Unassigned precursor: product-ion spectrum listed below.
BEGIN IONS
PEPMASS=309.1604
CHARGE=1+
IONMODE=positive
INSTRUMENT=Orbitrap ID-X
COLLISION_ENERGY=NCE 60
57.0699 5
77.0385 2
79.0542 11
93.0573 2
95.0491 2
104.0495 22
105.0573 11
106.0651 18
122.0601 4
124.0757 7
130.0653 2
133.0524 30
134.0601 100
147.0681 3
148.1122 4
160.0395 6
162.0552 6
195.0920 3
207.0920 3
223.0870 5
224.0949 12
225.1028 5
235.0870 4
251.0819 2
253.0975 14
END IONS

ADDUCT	[M+H]+
NEUTRAL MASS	308.1525
NEUTRAL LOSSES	C4H8 (butene) to 253.0975
FORMULA	C19H20N2O2
RDBE	11
GROUPS	amide; benzene ring; pyridine; furan
SMILES	CCCCN(C(=O)c1cc2nc(C)ccc2o1)c1ccccc1
